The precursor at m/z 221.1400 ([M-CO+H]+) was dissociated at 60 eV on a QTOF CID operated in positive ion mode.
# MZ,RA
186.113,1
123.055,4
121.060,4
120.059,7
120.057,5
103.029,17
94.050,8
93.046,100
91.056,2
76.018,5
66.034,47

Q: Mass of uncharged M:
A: 248.1273
Q: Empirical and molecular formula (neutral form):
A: C12H16N4O2
Q: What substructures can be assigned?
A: amide; lactam; pyridine; piperazine
Q: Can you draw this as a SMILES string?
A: CCC1C(=O)NCCN1C(=O)c1cccc(N)n1
Q: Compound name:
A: 4-(6-aminopyridine-2-carbonyl)-3-ethylpiperazin-2-one
